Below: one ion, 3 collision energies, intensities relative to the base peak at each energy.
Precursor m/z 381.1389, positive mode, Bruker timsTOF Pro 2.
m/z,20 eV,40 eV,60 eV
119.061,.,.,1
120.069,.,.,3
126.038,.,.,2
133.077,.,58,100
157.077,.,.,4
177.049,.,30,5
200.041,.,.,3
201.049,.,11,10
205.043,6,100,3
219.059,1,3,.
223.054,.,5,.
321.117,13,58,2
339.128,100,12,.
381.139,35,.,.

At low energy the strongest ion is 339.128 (C18H19N4OS+), but at high energy 133.077 (C8H9N2+) outgrows it.
Question: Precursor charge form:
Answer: [M+H]+
Question: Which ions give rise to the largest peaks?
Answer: 339.128 C18H19N4OS+; 321.117 C18H17N4S+; 205.043 C10H9N2OS+; 201.049 C11H9N2S+; 177.049 C9H9N2S+; 133.077 C8H9N2+
Question: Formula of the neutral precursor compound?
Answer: C20H20N4O2S
Question: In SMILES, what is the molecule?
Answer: CC(=O)N1CCc2cccc(NC(=O)c3csc(-c4ccc(C)n4C)n3)c21
